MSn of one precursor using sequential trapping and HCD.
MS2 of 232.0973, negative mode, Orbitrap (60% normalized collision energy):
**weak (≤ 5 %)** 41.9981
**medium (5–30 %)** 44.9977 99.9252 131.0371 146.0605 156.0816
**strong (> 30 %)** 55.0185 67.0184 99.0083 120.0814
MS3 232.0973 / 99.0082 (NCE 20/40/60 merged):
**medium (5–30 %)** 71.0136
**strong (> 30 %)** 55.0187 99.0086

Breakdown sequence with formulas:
C13H14NO3-, minus C9H11N gives C4H3O3-
adduct	[M-H]-
formula	C13H15NO3
smiles	CCc1ccccc1N1CC(C(=O)O)CC1=O
